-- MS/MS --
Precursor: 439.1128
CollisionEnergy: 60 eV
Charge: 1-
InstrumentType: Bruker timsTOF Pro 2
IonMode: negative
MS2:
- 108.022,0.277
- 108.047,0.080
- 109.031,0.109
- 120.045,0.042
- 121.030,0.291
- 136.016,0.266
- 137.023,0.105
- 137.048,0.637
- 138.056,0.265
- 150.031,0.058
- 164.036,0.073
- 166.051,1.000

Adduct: [M+HCOO]-
Formula: C19H17F3N2O4
Smiles: O1COc2cc(OC(F)F)c(CNC(=O)NC3CCc4cc(F)ccc43)cc21
